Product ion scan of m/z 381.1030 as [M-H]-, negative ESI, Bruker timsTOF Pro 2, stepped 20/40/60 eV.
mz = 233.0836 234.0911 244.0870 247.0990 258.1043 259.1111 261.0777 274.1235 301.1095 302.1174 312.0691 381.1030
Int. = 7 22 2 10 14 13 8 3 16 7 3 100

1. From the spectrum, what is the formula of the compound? C19H18N4O3S
2. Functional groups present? amide, aniline nitrogen, benzene ring, pyrimidine
3. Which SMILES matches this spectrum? CS(=O)(=O)c1ccc2ncnc(Nc3ccc(NC(=O)C4CC4)cc3)c2c1
